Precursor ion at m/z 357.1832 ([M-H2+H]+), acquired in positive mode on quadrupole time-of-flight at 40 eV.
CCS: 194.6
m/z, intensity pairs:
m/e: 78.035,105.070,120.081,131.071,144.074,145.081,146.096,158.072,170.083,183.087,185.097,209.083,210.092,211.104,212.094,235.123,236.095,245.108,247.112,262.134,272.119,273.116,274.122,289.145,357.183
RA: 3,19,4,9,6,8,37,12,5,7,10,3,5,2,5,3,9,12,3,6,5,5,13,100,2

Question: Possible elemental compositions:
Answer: C20H27ClN4 (-2.4 ppm), C21H22N6 (+2.7 ppm), C20H26N2O4 (+6.5 ppm), C12H25F3N6O3 (-6.8 ppm), C16H30F3O3P (+8.7 ppm); 52 CHNOPSFCl formulas within 10 ppm
Question: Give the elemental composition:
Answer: C21H22N6
Question: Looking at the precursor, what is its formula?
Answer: C21H21N6+
Question: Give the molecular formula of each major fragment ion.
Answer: 289.145 C18H17N4+, 274.122 C17H14N4+, 262.134 C17H16N3+, 236.095 C13H10N5+, 185.097 C11H11N3+, 170.083 C11H10N2+, 158.072 C9H8N3+, 105.070 C8H9+
Question: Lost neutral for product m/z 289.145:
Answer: C3H4N2
Question: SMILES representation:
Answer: Cc1ccc(C)c(-n2ncc(NC(c3ccccn3)c3ncc[nH]3)c2C)c1
